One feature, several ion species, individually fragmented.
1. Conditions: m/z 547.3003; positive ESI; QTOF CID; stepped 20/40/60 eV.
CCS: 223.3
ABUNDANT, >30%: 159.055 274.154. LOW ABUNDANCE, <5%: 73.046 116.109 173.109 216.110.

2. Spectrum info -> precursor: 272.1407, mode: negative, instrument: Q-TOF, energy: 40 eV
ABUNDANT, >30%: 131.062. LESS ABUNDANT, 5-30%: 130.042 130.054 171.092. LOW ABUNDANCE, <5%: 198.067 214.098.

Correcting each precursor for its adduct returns 273.1465 from 547.3003 as [2M+H]+, 273.1480 from 272.1407 as [M-H]-.
formula	C15H19N3O2
fragments	from the [2M+H]+ precursor, 274.154 C15H20N3O2+, 159.055 C9H7N2O+, 116.109 C6H14NO+
smiles	Cc1cccc2c(C(=O)N3CCCOC(C)C3)n[nH]c12
